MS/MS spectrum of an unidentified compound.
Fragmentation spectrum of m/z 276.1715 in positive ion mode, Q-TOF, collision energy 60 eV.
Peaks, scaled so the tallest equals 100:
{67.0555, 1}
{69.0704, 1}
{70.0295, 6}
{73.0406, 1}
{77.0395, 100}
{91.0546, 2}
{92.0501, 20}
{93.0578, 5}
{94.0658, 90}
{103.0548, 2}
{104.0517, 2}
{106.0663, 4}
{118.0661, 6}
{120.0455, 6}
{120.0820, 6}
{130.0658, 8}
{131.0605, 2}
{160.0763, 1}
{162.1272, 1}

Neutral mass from [M+H]+: 276.1715 - 1.0073 = 275.1642 Da.
Mass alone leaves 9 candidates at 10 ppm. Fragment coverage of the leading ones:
C8H21N9S +0.6 ppm, 87%
C15H21N3O2 +3.1 ppm, 98%
C8H18FN9O +8.7 ppm, 94%
The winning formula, C15H21N3O2, shows a +3.1 ppm deviation and RDBE 7.
Assigned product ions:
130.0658 C9H8N+, loss of C6H14N2O2
120.0820 C8H10N+, loss of C7H12N2O2
120.0455 C7H6NO+, loss of C8H16N2O
118.0661 C8H8N+, loss of C7H14N2O2
94.0658 C6H8N+, loss of C9H14N2O2
93.0578 C6H7N+, loss of C9H15N2O2
92.0501 C6H6N+, loss of C9H16N2O2
77.0395 C6H5+, loss of C9H17N3O2; phenyl
70.0295 C3H4NO+, loss of C12H18N2O
Each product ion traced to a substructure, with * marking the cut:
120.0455 *C(=O)N(*)c1ccccc1
94.0658 *N(*)c1ccccc1
93.0578 *N(*)c1ccccc1
92.0501 *N(*)c1ccccc1
Top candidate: 3-(carbamoylamino)-N-(cyclobutylmethyl)-N-phenylpropanamide, C15H21N3O2, SMILES c1ccccc1N(CC1CCC1)C(=O)CCNC(N)=O
